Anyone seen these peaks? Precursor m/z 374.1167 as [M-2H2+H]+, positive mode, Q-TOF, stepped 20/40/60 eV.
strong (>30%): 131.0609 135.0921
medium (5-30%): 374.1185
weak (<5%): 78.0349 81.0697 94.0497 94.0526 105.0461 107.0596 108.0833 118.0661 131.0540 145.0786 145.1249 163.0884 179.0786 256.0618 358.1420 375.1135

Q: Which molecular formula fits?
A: C18H23N3O4S
Q: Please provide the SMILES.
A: c12nc(CN(C)S(=O)(=O)c3ccc4c(c3)OCCCO4)cn1CCCC2
Q: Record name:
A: N-({5H,6H,7H,8H-imidazo[1,2-a]pyridin-2-yl}methyl)-N-methyl-3,4-dihydro-2H-1,5-benzodioxepine-7-sulfonamide
